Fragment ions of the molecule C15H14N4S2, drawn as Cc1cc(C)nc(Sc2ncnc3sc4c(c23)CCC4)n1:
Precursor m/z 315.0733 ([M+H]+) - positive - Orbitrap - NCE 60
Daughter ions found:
82.0649 4
123.0262 4
134.0711 5
141.0479 9
148.0213 7
175.0324 50
182.0092 33
229.0794 11
256.0902 100
315.0731 6
